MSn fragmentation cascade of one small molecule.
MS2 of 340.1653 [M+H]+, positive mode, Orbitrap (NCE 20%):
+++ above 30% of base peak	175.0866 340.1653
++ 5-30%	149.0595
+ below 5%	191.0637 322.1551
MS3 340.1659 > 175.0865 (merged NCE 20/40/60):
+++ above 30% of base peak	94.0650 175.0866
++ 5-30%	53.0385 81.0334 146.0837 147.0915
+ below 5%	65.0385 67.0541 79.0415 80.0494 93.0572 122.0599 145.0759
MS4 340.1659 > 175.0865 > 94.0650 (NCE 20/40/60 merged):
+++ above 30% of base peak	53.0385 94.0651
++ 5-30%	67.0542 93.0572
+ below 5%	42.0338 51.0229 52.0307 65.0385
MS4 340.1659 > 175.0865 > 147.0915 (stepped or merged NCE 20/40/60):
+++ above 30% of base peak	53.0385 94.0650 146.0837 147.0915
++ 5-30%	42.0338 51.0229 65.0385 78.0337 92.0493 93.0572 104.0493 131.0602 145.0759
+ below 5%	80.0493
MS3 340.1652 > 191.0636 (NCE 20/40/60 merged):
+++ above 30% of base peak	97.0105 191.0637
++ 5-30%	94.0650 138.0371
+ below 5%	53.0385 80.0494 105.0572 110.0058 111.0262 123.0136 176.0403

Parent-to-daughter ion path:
C19H22N3O3+ -(C9H11NO2)-> C10H11N2O+ -(C4H3NO)-> C6H8N+
C19H22N3O3+ -(C9H11NO2)-> C10H11N2O+ -(CO)-> C9H11N2+
formula	C19H21N3O3
smiles	CCOc1ccccc1C(=O)NCCc1nc(-c2ccco2)cn1C
